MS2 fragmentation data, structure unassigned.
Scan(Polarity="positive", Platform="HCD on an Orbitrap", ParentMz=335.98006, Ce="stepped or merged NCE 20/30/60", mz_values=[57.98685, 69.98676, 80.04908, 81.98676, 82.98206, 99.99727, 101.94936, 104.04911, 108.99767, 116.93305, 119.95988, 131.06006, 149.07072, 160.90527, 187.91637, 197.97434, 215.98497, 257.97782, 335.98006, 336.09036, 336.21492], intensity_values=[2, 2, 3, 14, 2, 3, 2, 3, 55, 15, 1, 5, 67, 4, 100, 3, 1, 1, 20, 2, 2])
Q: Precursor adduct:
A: [M+H]+
Q: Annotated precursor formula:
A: C13H11BrN3OS+
Q: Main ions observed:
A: 187.91637 C5H3BrNS+, 149.07072 C8H9N2O+, 108.99767 C5H3NS+
Q: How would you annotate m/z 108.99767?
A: C5H3NS+
Q: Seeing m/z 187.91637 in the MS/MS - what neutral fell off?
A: C8H8N2O
Q: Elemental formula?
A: C13H10BrN3OS
Q: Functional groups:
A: nitrile; pyridine; thiophene; aryl bromide
Q: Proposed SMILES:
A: Cc1cc(C)n(N=Cc2ccc(Br)s2)c(=O)c1C#N
